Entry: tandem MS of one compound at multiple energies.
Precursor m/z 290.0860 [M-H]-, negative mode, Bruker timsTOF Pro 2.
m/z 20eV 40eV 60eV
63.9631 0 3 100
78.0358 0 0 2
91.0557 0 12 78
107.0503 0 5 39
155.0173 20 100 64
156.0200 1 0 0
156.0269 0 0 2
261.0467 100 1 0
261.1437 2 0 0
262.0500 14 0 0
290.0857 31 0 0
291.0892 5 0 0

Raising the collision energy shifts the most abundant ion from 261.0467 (C13H11NO3S-) to 63.9631 (O2S-).
Assigned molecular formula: C15H17NO3S. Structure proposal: CCOc1ccc(NS(=O)(=O)c2cccc(C)c2)cc1.
